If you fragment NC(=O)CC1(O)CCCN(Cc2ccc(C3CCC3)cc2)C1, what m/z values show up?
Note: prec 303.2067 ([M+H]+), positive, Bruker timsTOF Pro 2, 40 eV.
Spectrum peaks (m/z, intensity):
strong (>30%): 117.071 145.102
medium (5-30%): 91.055 104.063 115.055
weak (<5%): 130.078
